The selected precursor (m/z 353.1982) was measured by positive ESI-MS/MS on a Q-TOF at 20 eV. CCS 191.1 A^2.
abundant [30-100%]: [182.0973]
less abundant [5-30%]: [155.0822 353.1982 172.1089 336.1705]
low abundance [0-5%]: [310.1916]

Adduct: [M+H]+
Neutral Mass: 352.1899
Fragments: 182.0973 C13H12N+, 172.1089 C7H14N3O2+, 155.0822 C7H11N2O2+
Formula: C20H24N4O2
Rdbe: 11
Smiles: NC(=O)N1CCCC(C(=O)NC(C)c2ccc(-c3cccnc3)cc2)C1
Name: N3-{1-[4-(pyridin-3-yl)phenyl]ethyl}piperidine-1,3-dicarboxamide
